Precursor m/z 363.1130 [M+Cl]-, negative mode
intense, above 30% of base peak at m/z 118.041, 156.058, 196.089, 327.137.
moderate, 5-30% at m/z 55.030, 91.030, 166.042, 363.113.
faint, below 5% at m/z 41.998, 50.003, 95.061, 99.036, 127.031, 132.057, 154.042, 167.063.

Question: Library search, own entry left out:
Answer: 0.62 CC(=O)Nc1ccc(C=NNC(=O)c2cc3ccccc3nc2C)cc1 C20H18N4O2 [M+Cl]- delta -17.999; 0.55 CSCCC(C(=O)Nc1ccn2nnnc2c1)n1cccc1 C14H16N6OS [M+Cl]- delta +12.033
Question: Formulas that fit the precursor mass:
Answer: C11H26ClN4O3P (+1.5 ppm), C16H17FN6O (-3.6 ppm), C8H19ClF2N10 (-4.5 ppm); 25 CHNOPSFCl formulas within 5 ppm
Question: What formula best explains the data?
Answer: C16H17FN6O
Question: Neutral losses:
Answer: ClH (hydrogen chloride) to 327.137
Question: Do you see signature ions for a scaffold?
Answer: 41.998 = cyanate
Question: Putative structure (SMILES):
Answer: Cc1nc(N(C)CC2CN(c3ccc(C#N)cn3)C2)[nH]c(=O)c1F
Question: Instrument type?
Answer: Orbitrap ID-X, MSn scans merged into one pseudo-MS2
Question: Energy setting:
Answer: stepped or merged NCE 15/20/40/60
